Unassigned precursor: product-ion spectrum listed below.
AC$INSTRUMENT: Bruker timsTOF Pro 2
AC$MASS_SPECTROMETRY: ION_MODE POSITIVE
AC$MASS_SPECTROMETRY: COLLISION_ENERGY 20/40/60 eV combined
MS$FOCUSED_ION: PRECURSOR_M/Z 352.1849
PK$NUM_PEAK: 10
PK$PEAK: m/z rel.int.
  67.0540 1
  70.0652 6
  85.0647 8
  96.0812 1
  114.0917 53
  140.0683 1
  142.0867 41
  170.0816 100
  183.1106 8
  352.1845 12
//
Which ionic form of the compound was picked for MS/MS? [M+H]+. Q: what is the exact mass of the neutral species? 351.1770. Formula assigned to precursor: C15H25F3N3O3+. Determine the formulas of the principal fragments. 183.1106 C7H14F3N2+, 170.0816 C8H12NO3+, 142.0867 C7H12NO2+, 114.0917 C6H12NO+, 85.0647 C5H9O+, 70.0652 C4H8N+. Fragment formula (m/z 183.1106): C7H14F3N2+. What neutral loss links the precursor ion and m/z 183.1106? C8H11NO3. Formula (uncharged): C15H24F3N3O3. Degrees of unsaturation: 4. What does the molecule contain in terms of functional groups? amide; lactam; alcohol; tertiary amine; trifluoromethyl. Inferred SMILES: O=C(CN1CCCCC(O)C1=O)N1CCCN(CC(F)(F)F)CC1. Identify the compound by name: 3-hydroxy-1-{2-oxo-2-[4-(2,2,2-trifluoroethyl)-1,4-diazepan-1-yl]ethyl}azepan-2-one.
